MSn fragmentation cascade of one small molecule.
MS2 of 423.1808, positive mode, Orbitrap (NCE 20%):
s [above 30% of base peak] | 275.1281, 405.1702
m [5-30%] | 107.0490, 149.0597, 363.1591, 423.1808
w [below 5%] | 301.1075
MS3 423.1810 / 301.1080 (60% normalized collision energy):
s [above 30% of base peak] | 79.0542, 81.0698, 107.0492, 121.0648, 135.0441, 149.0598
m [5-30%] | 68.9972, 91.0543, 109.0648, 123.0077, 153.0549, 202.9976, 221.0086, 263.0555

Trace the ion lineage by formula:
C25H27O6+, minus C8H10O gives C17H17O5+
Adduct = [M+H]+
Formula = C25H26O6
Np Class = Shikimates and Phenylpropanoids; Coumarins
Name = 3-[(7S,8S)-5-hydroxy-2,2,7,8-tetramethyl-6-oxo-7,8-dihydropyrano[3,2-g]chromen-10-yl]-3-phenylpropanoic acid
Smiles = CC1Oc2c(c(O)c3c(c2C(CC(=O)O)c2ccccc2)OC(C)(C)C=C3)C(=O)C1C
Main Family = Calophyllaceae
